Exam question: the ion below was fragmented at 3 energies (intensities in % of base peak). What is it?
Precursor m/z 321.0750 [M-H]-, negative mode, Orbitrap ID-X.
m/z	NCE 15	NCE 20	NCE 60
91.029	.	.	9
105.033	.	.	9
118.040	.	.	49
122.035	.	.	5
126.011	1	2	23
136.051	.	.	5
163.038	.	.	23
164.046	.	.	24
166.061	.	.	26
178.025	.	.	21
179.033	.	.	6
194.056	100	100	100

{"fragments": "178.025 C7H4N3O3-, 166.061 C7H8N3O2-, 164.046 C7H6N3O2-, 126.011 C6H5ClN-, 118.040 C6H4N3-", "formula": "C14H15ClN4O3", "smiles": "O(C)Cc1cc(=O)n(CC(=O)Nc2ccc(Cl)cc2)c(N)n1", "name": "2-[2-AMINO-4-(METHOXYMETHYL)-6-OXO-1,6-DIHYDROPYRIMIDIN-1-YL]-N-(4-CHLOROPHENYL)ACETAMIDE"}
